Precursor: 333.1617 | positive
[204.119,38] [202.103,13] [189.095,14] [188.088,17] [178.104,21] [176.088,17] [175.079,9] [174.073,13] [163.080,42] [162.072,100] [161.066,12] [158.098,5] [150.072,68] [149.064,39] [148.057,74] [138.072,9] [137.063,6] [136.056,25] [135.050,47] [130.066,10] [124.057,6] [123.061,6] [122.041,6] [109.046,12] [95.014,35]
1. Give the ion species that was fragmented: [M+H]+
2. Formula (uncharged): C18H21FN2O3
3. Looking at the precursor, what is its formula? C18H22FN2O3+
4. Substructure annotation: amide; alcohol; aniline nitrogen; benzene ring; piperidine; furan; aryl fluoride
5. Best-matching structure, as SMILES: CC(NC(=O)c1ccco1)c1cc(F)ccc1N1CCC(O)CC1
6. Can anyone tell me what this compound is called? N-{1-[5-fluoro-2-(4-hydroxypiperidin-1-yl)phenyl]ethyl}furan-2-carboxamide
7. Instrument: Bruker timsTOF Pro 2
8. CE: 60 eV
9. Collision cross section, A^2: 177.7
